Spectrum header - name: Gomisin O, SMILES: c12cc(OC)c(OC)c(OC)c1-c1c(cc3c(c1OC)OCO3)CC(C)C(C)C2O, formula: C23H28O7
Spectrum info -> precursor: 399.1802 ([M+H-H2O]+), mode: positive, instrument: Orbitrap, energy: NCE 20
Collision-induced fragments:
> 30 % at m/z 330.1096	368.1613	369.1692	399.1799.
5–30 % at m/z 326.1148	329.1013	331.1172	337.1434	338.1513	341.1743	343.1172	357.1329	384.1566.
≤ 5 % at m/z 312.0992	313.1070	316.0941.
